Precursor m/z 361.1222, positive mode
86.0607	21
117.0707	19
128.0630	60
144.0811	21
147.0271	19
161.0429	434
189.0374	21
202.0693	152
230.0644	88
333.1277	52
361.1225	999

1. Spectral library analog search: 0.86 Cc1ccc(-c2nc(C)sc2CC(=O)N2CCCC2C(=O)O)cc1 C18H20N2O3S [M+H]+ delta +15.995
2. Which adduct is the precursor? [M+H]+
3. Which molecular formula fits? C18H20N2O4S
4. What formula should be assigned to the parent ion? C18H21N2O4S+
5. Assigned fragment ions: 333.1277 C17H21N2O3S+, 230.0644 C13H12NOS+, 202.0693 C12H12NS+
6. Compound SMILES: Cc1ccc(-c2nc(C)sc2CC(=O)N2CCOC(C(=O)O)C2)cc1
7. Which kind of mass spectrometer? Bruker timsTOF Pro 2
8. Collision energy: stepped 20/40/60 eV
9. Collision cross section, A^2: 186.2
